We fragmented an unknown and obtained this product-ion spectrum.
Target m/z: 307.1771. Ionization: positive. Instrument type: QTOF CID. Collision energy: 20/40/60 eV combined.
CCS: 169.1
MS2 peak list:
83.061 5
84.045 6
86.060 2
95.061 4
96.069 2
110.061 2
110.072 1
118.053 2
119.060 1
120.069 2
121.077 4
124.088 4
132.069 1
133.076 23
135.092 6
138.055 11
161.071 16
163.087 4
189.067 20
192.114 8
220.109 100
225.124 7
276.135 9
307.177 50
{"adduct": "[M+H]+", "neutral_mass": "306.1692", "precursor_ion": "C15H23N4O3+", "fragments": "220.109 C11H14N3O2+; 189.067 C10H9N2O2+; 161.071 C9H9N2O+; 138.055 C7H8NO2+; 133.076 C8H9N2+", "formula": "C15H22N4O3", "rdbe": "7", "groups": "amide; lactam; imidazole", "smiles": "CN1C(=O)CCC(C(=O)N2CCCCO2)C1c1nccn1C"}
